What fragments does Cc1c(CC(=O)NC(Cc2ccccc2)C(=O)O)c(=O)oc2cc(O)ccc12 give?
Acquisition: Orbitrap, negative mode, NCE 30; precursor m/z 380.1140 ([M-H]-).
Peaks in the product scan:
mz,intensity,formula
117.0337,10,C8H5O-
135.0440,54,C8H7O2-
147.0439,10,C9H7O2-
164.0703,66,C9H10NO2-
187.0386,8,C11H7O3-
189.0542,53,C11H9O3-
200.0702,24,C12H10NO2-
215.0334,100,C12H7O4-
